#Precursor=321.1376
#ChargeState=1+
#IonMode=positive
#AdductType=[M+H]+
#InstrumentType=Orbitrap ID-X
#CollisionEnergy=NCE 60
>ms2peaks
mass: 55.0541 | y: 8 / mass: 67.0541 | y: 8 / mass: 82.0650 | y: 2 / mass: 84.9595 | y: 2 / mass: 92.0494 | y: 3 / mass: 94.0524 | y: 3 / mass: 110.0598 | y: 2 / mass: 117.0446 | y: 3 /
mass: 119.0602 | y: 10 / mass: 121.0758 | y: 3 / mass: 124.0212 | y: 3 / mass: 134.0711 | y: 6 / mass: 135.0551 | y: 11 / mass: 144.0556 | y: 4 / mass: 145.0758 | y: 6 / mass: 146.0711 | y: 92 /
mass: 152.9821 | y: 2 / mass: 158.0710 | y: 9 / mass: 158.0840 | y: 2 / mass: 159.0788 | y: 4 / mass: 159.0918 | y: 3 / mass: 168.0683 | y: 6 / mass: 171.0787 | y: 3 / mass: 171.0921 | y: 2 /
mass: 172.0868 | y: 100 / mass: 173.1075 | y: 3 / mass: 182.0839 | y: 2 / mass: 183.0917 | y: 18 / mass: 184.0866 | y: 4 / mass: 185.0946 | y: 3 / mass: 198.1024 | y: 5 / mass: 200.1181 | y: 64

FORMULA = C15H20N4O2S
SMILES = N#Cc1ccc(C)nc1N1CCCC(NS(=O)(=O)C2CC2)C1
